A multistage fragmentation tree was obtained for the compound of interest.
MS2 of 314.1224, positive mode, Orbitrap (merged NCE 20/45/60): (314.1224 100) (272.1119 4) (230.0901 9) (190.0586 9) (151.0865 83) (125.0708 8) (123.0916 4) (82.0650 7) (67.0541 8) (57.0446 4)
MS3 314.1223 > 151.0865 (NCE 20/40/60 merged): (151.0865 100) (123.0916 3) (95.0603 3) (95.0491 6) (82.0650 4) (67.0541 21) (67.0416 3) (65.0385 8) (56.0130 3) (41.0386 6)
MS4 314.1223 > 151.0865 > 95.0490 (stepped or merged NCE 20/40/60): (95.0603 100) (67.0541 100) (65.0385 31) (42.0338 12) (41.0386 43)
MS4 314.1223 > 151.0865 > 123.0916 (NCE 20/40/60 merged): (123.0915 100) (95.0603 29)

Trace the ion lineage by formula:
C13H15F3N5O+ -(C5H4F3N3)-> C8H11N2O+ -(C2H4N2)-> C6H7O+
C13H15F3N5O+ -(C5H4F3N3)-> C8H11N2O+ -(CO)-> C7H11N2+
Adduct	[M+H]+
Formula	C13H14F3N5O
Smiles	Cc1nnc(C2CCCN(c3nccc(C(F)(F)F)n3)C2)o1
Name	2-[3-(5-methyl-1,3,4-oxadiazol-2-yl)piperidin-1-yl]-4-(trifluoromethyl)pyrimidine
